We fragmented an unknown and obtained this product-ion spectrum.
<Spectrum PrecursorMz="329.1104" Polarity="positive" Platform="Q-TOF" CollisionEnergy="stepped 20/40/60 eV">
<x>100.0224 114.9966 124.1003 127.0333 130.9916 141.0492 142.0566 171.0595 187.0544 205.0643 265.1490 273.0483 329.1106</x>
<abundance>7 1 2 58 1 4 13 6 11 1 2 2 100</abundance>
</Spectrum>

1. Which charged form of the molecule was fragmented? [M+H]+
2. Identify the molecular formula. C13H20N4O2S2
3. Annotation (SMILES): CC(C)Cn1cnc(S(=O)(=O)Nc2ncc(C(C)C)s2)c1
4. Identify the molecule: 1-(2-methylpropyl)-N-[5-(propan-2-yl)-1,3-thiazol-2-yl]-1H-imidazole-4-sulfonamide
